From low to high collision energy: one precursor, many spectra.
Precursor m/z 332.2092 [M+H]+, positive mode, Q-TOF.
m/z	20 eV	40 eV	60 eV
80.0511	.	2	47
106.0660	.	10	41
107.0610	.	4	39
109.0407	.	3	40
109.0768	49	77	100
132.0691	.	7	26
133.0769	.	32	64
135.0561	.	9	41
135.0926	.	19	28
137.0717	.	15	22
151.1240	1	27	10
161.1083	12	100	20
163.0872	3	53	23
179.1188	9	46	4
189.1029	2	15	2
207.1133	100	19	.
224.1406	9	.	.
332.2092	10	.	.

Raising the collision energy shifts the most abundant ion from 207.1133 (C11H15N2O2+) to 109.0768 (C6H9N2+).
Q: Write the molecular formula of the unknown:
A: C17H25N5O2
Q: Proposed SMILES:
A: CCn1cc(C(=O)NC(C)c2ccn(C)n2)c(C2CCOCC2)n1
Q: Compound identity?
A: 1-ethyl-N-[1-(1-methyl-1H-pyrazol-3-yl)ethyl]-3-(oxan-4-yl)-1H-pyrazole-4-carboxamide
